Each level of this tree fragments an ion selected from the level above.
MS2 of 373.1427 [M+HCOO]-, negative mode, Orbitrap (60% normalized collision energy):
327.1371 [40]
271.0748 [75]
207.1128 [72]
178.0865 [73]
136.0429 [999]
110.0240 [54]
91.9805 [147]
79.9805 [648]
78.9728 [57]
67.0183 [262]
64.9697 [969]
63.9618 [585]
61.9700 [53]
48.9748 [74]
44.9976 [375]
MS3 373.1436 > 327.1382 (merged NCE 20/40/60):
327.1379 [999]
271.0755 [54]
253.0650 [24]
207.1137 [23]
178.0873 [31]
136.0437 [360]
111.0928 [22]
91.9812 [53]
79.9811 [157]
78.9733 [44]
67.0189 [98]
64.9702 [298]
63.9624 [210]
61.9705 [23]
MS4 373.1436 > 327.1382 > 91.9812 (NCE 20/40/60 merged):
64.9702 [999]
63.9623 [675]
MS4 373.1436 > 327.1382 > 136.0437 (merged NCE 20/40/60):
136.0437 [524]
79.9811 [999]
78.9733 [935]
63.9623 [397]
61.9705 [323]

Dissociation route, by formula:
C16H25N2O6S- -(CH2O2)-> C15H23N2O4S- -(C14H21NO2)-> CH2NO2S-
C16H25N2O6S- -(CH2O2)-> C15H23N2O4S- -(C11H13NO2)-> C4H10NO2S-
- State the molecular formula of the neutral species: C15H24N2O4S
- Proposed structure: o1ccc(C(=O)N2CCC(CNS(=O)(=O)CCCC)CC2)c1
